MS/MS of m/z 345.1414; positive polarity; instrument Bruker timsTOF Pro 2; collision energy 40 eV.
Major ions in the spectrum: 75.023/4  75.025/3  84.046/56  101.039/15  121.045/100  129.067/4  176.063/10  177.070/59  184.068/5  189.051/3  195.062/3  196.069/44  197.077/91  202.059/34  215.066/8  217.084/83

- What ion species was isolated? [M+H]+
- Monoisotopic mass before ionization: 344.1336
- Which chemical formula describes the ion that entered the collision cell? C19H19F2N2O2+
- Assign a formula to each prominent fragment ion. 217.084 C14H11F2+, 177.070 C14H9+, 176.063 C11H9FO+, 121.045 C8H6F+, 84.046 C4H6NO+
- what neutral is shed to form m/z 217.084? C5H8N2O2
- Proposed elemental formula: C19H18F2N2O2
- Structural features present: amide; lactam; benzene ring; aryl fluoride
- Please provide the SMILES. O=C1CCC(C(=O)NC(Cc2cccc(F)c2)c2cccc(F)c2)N1
